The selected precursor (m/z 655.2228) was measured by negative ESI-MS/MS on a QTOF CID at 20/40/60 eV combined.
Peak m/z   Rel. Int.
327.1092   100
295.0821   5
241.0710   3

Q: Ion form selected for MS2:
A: [2M-H]-
Q: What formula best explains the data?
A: C14H15F3N4O2
Q: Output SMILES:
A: COC(C)C(=O)Nc1cc(-c2n[nH]c(C)n2)cc(C(F)(F)F)c1
